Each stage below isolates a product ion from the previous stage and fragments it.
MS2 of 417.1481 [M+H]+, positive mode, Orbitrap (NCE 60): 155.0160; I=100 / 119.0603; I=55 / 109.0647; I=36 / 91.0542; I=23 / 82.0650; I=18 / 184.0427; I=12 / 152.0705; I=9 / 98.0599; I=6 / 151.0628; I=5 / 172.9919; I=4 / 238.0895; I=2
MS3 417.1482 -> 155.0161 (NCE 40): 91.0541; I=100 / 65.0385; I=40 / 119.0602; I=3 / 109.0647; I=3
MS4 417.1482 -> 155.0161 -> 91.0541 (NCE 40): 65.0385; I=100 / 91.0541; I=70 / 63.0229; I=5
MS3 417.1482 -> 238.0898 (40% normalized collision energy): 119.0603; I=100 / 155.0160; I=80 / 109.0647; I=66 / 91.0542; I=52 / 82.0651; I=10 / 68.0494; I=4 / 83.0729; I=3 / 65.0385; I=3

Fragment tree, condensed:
C21H25N2O5S+ -(C14H18N2O3)-> C7H7O2S+ -(O2S)-> C7H7+
C21H25N2O5S+ -(C9H9NO3)-> C12H16NO2S+
Formula: C21H24N2O5S
Smiles: Cc1ccc(S(=O)(=O)N2CCC(C(=O)Nc3ccc4c(c3)OCCO4)CC2)cc1
